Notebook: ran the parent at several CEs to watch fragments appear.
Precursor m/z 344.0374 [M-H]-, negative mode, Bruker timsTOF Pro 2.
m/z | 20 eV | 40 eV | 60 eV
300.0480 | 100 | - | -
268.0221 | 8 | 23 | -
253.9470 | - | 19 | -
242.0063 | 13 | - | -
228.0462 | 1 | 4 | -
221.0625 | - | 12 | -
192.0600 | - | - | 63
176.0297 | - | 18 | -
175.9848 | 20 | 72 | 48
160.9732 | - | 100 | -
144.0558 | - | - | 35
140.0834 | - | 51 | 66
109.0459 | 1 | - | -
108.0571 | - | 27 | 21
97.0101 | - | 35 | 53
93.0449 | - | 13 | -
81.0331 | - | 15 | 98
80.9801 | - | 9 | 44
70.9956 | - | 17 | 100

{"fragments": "300.0480 C11H14N3O3S2-; 268.0221 C10H10N3O2S2-; 253.9470 C8H2N2O4S2-; 242.0063 C8H8N3O2S2-; 175.9848 C5H6NO2S2-; 160.9732 C5H5O2S2-; 140.0834 C6H10N3O-; 108.0571 C5H6N3-", "formula": "C12H15N3O5S2", "smiles": "c1cn(CCOC)nc1NS(=O)(=O)c1cc(C)c(C(=O)O)s1", "name": "5-{[1-(2-methoxyethyl)-1H-pyrazol-3-yl]sulfamoyl}-3-methylthiophene-2-carboxylic acid"}
